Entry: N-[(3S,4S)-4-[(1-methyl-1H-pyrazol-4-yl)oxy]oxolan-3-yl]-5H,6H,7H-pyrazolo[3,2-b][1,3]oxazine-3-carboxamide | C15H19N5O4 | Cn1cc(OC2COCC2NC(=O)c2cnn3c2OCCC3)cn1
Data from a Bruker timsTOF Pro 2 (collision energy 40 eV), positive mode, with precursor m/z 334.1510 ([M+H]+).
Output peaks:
dominant, over 30%: 123.0193 [C5H3N2O2+] 151.0507 [C7H7N2O2+]. intermediate, 5 to 30%: 220.1086 [C11H14N3O2+].
